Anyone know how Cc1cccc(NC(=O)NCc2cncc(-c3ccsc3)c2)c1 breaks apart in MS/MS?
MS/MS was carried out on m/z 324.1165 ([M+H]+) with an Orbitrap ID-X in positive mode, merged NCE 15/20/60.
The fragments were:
**large, over 30%** 217.043 [C11H9N2OS+] / 324.116 [C18H18N3OS+]
**medium, 5 to 30%** 174.037 [C10H8NS+] / 175.045 [C10H9NS+]
**small, up to 5%** 56.013 [C2H2NO+] / 108.081 [C7H10N+] / 162.037 [C9H8NS+] / 191.064 [C10H11N2S+]
